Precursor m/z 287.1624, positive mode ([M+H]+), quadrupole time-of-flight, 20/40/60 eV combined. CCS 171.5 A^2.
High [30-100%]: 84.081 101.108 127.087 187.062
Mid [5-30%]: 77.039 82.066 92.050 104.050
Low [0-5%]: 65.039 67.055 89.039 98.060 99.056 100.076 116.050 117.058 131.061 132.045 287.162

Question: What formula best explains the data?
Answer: C14H18N6O
Question: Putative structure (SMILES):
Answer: c1cccc(-n2ncc(NC(=O)N3CCC(N)C3C)n2)c1
